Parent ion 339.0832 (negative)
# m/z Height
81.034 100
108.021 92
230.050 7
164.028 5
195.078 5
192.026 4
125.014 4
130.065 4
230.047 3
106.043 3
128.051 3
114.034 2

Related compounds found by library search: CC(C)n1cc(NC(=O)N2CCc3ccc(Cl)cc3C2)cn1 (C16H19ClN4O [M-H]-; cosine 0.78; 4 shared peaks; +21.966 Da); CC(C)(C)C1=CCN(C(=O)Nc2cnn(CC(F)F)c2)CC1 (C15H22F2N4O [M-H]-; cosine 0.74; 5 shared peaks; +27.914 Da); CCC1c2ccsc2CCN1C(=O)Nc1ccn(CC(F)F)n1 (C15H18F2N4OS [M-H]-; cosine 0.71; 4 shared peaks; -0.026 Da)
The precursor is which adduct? [M-H]-
Candidate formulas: C15H15ClF2N4O (+0.7 ppm), C10H20F4N2O2S2 (+0.7 ppm), C10H20F3O7P (+1.8 ppm), C16H21O4PS (+1.9 ppm), C9H16F4N2O7 (+3.3 ppm); 100 CHNOPSFCl formulas within 10 ppm
Candidate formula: C15H15ClF2N4O
Assign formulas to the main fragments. 164.028 C9H7ClN-, 130.065 C9H8N-
What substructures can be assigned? urea; benzene ring; pyrazole; aryl chloride
Canonical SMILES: C1Cc2cc(Cl)ccc2CN1C(=O)Nc1cnn(CC(F)F)c1
Instrument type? Bruker timsTOF Pro 2
Energy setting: 60 eV
Collision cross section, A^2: 182.7
